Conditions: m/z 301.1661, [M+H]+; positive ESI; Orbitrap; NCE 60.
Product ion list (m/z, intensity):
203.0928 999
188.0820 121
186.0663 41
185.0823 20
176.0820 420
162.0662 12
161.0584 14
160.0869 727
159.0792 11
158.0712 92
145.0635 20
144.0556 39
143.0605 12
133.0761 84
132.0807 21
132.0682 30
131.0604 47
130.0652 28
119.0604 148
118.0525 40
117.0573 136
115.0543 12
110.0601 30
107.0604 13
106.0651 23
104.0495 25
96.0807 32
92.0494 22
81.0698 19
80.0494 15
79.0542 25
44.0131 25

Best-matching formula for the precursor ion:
C16H21N4O2+
Chemical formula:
C16H20N4O2
Structural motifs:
amide; alcohol; pyridine; pyrazole
Top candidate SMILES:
c1(-c2cncc(C(=O)NC3CCC(O)CC3)c2)cnn(C)c1
